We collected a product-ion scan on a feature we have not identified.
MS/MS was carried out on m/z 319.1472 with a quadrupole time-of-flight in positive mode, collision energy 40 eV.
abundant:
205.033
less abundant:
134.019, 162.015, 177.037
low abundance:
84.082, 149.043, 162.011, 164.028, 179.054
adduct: [M+H]+
formula: C17H22N2O2S
smiles: COc1ccc2sc(C(=O)N(C)C3CCNCC3)c(C)c2c1
